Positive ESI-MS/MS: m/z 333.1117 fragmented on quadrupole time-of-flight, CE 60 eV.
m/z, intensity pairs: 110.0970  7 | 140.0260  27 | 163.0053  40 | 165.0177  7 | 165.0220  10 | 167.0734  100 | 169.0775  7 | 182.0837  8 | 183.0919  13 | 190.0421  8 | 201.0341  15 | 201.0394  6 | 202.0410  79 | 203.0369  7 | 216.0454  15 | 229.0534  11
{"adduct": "[M+H]+", "formula": "C16H17ClN4O2", "rdbe": "10", "smiles": "CC1(C2CCN(c3c(Cl)cccc3C#N)CC2)NC(=O)NC1=O"}
